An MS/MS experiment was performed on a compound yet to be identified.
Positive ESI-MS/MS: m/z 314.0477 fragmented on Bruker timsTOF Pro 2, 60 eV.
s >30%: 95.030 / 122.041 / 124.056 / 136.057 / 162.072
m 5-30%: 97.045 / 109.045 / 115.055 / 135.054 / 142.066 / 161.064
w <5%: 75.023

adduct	[M+H]+
formula	C11H11F4NO3S
groups	alcohol, aniline nitrogen, benzene ring, pyrrolidine, trifluoromethyl, aryl fluoride
smiles	O=S(=O)(c1cc(F)ccc1N1CCC(O)C1)C(F)(F)F
